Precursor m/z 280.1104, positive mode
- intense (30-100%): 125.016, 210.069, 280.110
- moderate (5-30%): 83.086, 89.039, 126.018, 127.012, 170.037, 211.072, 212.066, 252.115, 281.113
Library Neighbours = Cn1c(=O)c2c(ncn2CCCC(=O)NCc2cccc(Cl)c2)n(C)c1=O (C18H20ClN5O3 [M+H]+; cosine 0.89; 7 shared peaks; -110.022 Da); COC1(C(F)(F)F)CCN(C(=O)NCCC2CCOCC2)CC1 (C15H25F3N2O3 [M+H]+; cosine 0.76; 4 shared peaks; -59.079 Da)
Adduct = [M+H-H2O]+
Formula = C15H20ClNO3
Fragments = 252.115 C14H19ClNO+; 210.069 C11H13ClNO+; 170.037 C8H9ClNO+; 125.016 C7H6Cl+; 89.039 C7H5+
Neutral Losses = CO (carbon monoxide) to 252.115
Groups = carboxylic acid, amide, benzene ring, aryl chloride
Smiles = CC(C)(NC(=O)Cc1cccc(Cl)c1)C(C)(C)C(=O)O
Name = 3-[2-(3-chlorophenyl)acetamido]-2,2,3-trimethylbutanoic acid
Instrument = Bruker timsTOF Pro 2
Collision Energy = stepped 20/40/60 eV
Ccs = 161.2
